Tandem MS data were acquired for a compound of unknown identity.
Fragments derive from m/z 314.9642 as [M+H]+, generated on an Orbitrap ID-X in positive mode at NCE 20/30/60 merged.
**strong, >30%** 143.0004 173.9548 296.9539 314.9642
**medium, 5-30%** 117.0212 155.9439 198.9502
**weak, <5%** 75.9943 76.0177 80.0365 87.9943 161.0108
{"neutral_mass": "313.9570", "precursor_ion": "C10H9BrClN4O+", "fragments": "296.9539 C10H7BrClN4+; 198.9502 C6H4BrN2O+; 155.9439 C5H3BrN+; 143.0004 C5H4ClN2O+; 117.0212 C4H6ClN2+; 80.0365 C4H4N2+; 76.0177 C5H2N+", "formula": "C10H8BrClN4O", "groups": "amide; pyridine; pyrazole; aryl chloride; aryl bromide", "smiles": "Cn1ncc(Cl)c1C(=O)Nc1ccc(Br)cn1", "name": "N-(5-bromo-2-pyridinyl)-4-chloro-1-methyl-1H-pyrazole-5-carboxamide"}
